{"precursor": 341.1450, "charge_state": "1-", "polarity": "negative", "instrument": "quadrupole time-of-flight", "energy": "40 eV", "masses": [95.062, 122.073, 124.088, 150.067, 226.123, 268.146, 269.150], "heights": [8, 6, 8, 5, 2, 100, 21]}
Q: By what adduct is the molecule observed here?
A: [M-H]-
Q: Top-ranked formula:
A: C18H22N4OS
Q: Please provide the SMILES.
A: Cc1nsc(NC2CCCN(C(=O)C3(c4ccccc4)CC3)C2)n1
